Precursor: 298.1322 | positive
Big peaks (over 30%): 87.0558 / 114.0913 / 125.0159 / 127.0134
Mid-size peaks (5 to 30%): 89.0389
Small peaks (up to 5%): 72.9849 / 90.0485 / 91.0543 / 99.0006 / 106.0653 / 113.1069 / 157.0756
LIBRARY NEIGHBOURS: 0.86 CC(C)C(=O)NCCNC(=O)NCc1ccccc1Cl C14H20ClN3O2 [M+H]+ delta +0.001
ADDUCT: [M+H]+
NEUTRAL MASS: 297.1244
CANDIDATE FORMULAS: C9H17F2N5O4 (+0.2 ppm), C14H20ClN3O2 (+1.7 ppm), C11H21ClFN3O3 (-2.1 ppm), C9H20FN5O3S (-7.3 ppm); 29 CHNOPSFCl formulas within 10 ppm
FORMULA: C14H20ClN3O2
DIAGNOSTIC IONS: 125.0159 = chlorobenzyl, 91.0543 = benzyl/tropylium
SMILES: CC(C)C(=O)NCCNC(=O)NCc1ccc(Cl)cc1
INSTRUMENT: Bruker timsTOF Pro 2
COLLISION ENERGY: 60 eV
CCS: 174.4
